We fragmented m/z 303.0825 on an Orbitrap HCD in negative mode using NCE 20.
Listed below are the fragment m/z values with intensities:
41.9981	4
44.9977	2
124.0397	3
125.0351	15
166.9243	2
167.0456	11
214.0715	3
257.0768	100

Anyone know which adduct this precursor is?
[M+HCOO]-
Looking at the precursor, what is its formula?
C11H15N2O8-
What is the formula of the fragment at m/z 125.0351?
C5H5N2O2-
Neutral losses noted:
CH2O2 (formic acid from the adduct) to 257.0768
Informative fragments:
41.9981 = cyanate
Elemental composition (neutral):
C10H14N2O6
Structure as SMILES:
Cc1cn(C2OC(CO)C(O)C2O)c(=O)[nH]c1=O
Identity:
5-Methyluridine
Which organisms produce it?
Ctenodiscus crispatus
